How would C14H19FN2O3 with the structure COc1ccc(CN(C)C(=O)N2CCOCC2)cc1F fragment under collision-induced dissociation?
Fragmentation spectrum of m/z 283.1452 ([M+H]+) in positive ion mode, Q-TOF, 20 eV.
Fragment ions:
tall | 114.0554 139.0559
medium | 157.0976
short | 283.1451
Collision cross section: 164.7
